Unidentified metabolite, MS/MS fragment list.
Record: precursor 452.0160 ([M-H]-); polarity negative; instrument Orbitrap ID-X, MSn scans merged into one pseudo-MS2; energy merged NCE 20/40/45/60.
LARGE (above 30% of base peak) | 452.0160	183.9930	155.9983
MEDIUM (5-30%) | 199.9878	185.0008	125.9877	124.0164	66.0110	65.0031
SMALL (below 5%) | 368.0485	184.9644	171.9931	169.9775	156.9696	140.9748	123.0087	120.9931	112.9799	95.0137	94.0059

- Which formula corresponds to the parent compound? C20H14ClF2NO5S
- Putative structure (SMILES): c1ccccc1-c1cc(NS(=O)(=O)c2cc(C(=O)OC)cc(Cl)c2O)c(F)cc1F
